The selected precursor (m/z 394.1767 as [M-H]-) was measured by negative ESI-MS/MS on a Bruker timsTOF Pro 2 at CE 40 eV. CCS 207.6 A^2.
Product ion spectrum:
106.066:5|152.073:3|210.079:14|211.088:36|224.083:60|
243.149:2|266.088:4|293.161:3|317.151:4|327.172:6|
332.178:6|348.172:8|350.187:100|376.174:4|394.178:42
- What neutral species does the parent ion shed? CO2 (carbon dioxide) to 350.187, CH2O2 (formic acid (or H2O + CO)) to 348.172
- Which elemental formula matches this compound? C22H25N3O4
- Write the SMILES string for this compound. CN(C(=O)c1ccncc1)c1ccc(CNC(=O)C2CCC(C(=O)O)CC2)cc1
- What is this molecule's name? 4-({[4-(N-methylpyridine-4-amido)phenyl]methyl}carbamoyl)cyclohexane-1-carboxylic acid
